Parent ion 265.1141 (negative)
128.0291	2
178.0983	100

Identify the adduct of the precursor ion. [M-H]-. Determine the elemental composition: C12H18N4OS. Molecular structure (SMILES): CCc1nsc(NC2CCC(=O)NC2C2CC2)n1. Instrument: Bruker timsTOF Pro 2. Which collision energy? 40 eV. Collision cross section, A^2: 163.1.
